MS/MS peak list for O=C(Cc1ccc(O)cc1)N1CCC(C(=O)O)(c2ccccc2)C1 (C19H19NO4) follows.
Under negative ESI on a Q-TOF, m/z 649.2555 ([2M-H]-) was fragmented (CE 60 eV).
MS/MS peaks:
- MAJOR (over 30%): 280.134 [C18H18NO2-]
- MODERATE (5 to 30%): 150.057 [C8H8NO2-], 107.050 [C7H7O-]
- MINOR (up to 5%): 162.056 [C9H8NO2-]
